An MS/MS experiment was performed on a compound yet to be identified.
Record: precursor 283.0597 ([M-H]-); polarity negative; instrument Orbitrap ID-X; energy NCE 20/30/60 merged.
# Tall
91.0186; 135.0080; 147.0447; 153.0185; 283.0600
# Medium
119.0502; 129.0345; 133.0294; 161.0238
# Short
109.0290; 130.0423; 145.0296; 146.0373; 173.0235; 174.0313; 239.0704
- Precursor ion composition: C16H11O5-
- Which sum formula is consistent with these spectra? C16H12O5
- Compound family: Phenylpropanoids and polyketides > Homoisoflavonoids
- From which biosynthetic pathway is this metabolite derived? Shikimates and Phenylpropanoids; Flavonoids
- Which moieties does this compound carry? ketone; phenol; benzene ring
- Putative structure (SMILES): O=C1C(=Cc2ccc(O)c(O)c2)COc2cc(O)ccc21
- What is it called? Sappanone a
